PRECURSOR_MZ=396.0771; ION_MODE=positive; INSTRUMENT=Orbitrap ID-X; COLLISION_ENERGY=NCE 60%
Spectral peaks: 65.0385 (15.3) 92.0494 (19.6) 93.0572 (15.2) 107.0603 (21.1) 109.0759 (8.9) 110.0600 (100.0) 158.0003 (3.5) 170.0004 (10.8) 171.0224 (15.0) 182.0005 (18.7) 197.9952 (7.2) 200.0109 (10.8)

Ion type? [M+H]+
What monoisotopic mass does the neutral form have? 395.0707
Candidate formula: C17H18ClN3O4S
Enter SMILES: CC(C)N(Cc1ccccn1)S(=O)(=O)c1cc2c(cc1Cl)NC(=O)CO2
